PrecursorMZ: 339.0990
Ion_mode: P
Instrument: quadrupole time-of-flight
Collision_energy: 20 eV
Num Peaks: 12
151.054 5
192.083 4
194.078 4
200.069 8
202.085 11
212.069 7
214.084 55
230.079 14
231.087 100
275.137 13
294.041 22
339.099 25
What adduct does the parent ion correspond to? [M+H]+. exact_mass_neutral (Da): 338.0912. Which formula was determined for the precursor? C13H18F3N2O3S+. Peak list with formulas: 294.041 C11H11F3NO3S+; 230.079 C11H11F3NO+; 214.084 C11H11F3N+; 202.085 C10H11F3N+; 200.069 C10H9F3N+. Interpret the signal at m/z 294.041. C11H11F3NO3S+. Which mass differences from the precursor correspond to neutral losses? C2H7N (dimethylamine or ethylamine) to 294.041. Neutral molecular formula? C13H17F3N2O3S. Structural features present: sulfonamide; benzene ring; morpholine; trifluoromethyl. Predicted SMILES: CN(C)S(=O)(=O)N1CCOC(c2ccccc2C(F)(F)F)C1.
